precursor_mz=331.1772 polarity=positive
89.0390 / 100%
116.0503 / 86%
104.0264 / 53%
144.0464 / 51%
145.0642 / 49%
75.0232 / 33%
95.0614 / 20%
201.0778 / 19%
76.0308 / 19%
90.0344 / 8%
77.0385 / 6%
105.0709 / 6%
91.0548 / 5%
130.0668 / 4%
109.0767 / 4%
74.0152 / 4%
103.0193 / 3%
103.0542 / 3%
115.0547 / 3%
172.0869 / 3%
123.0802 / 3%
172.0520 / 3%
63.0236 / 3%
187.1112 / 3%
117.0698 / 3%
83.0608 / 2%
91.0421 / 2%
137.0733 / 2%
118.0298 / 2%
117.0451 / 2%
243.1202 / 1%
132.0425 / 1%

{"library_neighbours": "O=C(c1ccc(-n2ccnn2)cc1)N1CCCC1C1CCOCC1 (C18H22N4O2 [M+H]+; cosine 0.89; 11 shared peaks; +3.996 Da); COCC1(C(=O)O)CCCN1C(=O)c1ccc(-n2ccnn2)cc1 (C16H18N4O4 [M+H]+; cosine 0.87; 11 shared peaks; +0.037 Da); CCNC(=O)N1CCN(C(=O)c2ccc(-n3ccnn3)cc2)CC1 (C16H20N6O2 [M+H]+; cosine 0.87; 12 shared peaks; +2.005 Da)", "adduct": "[M+H]+", "candidate_formulas": "C17H22N4O3 (+2.2 ppm), C13H27FO8 (+2.8 ppm), C10H19FN10O2 (+6.9 ppm), C11H27ClN4O5 (+8.9 ppm), C14H23F5N2O (-9.5 ppm); 39 CHNOPSFCl formulas within 10 ppm", "formula": "C17H22N4O3", "fragments": "201.0778 C10H9N4O+, 144.0464 C9H6NO+, 116.0503 C8H6N+, 90.0344 C6H4N+, 89.0390 C7H5+, 77.0385 C6H5+, 76.0308 C6H4+, 75.0232 C6H3+", "groups": "amide; methoxy; benzene ring; morpholine", "smiles": "COCC1CN(C(=O)c2ccc(-n3ccnn3)cc2)CC(C)(C)O1", "instrument": "Bruker timsTOF Pro 2", "collision_energy": "60 eV", "ccs": "192.3"}
